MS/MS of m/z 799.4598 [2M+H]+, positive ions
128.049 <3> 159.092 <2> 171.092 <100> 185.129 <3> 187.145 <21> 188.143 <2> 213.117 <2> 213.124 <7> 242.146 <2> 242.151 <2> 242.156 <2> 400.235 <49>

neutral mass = 399.2270
formula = C21H29N5O3
smiles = Cc1nn(-c2ccccc2)cc1CNC(=O)N1CCCC(O)(CC(=O)N(C)C)C1
name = 3-[(dimethylcarbamoyl)methyl]-3-hydroxy-N-[(3-methyl-1-phenyl-1H-pyrazol-4-yl)methyl]piperidine-1-carboxamide
instrument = Bruker timsTOF Pro 2
collision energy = 20/40/60 eV combined
ccs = 279.7
